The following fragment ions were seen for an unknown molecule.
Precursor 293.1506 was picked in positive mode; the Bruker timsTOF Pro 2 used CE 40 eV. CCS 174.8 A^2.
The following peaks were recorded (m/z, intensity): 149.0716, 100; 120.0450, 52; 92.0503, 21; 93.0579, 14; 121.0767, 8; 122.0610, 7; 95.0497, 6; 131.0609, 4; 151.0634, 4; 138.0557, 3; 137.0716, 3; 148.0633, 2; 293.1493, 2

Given [M+H]+, one obtains M = 293.1506 - 1.0073 = 292.1433 Da.
Considering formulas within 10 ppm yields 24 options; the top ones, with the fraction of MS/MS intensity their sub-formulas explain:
C15H20N2O4 +3.5 ppm, 99%
C13H17FN6O -5.0 ppm, 97%
C9H21N6O3P +7.0 ppm, 30%
C15H21ClN4 -7.4 ppm, 49%
Tie-break: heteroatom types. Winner C15H20N2O4 (+3.5 ppm, RDBE 7); runner-up C13H17FN6O needs more element kinds.
The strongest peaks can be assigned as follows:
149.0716 C8H9N2O+, loss of C7H12O3
121.0767 C7H9N2+, loss of C8H12O4
120.0450 C7H6NO+, loss of C8H15NO3
93.0579 C6H7N+, loss of C9H14NO4
92.0503 C6H6N+, loss of C9H15NO4
Substructures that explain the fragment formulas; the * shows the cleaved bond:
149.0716 *CNC(=O)c1ccc(C)nc1
120.0450 *C(=O)c1ccc(C)nc1
93.0579 *c1ccc(C)nc1
92.0503 *c1ccc(C)nc1
Hence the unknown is Cc1ccc(C(=O)NCC(C(=O)O)C2CCOCC2)cn1, corresponding to C15H20N2O4.
